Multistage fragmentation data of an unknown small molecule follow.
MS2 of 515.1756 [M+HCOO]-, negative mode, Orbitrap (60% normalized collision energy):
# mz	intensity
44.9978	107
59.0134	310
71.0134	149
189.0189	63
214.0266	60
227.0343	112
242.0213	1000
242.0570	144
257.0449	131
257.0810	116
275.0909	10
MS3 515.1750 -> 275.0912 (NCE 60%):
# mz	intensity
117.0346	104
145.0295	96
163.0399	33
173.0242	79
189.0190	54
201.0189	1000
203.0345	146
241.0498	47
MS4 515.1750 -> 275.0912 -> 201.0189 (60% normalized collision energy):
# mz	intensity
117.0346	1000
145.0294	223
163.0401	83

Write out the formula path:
C23H31O13- -(C8H16O8)-> C15H15O5- -(C4H10O)-> C11H5O4-
Candidate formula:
C22H30O11
What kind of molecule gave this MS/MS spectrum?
Lipids and lipid-like molecules > Fatty Acyls > Fatty acyl glycosides
Structural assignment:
COc1cc2oc(=O)ccc2c(OC)c1CC(O)C(C)(C)OC1OC(CO)C(O)C(O)C1O
From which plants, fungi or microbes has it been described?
Toddalia asiatica
